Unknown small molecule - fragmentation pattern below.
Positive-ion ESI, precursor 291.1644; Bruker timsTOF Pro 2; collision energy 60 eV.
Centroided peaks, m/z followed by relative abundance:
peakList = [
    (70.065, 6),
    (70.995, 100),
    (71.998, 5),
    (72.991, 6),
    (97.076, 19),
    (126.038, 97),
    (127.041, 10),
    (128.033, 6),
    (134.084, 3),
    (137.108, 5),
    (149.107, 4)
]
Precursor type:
[M+H]+
Chemical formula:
C15H22N4S
Substructure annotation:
tertiary amine, pyrrolidine, imidazole, thiazole
Deduced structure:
CCc1nc(CN2CCCC2c2nc(C)c(C)[nH]2)cs1
Any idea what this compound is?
4-{[2-(4,5-dimethyl-1H-imidazol-2-yl)pyrrolidin-1-yl]methyl}-2-ethyl-1,3-thiazole
